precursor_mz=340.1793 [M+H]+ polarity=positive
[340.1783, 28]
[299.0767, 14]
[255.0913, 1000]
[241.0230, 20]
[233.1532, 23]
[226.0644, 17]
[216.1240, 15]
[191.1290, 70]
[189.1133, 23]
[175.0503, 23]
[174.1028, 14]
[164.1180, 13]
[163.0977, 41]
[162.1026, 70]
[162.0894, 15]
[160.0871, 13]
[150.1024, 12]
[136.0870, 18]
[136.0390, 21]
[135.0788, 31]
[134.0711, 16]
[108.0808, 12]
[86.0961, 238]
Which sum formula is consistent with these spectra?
C15H25N5O2S
Top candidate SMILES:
Cc1nc(C2CN(S(=O)(=O)N3CCCCC3)CC2C2CC2)n[nH]1
Instrument:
Orbitrap ID-X
Energy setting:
NCE 30
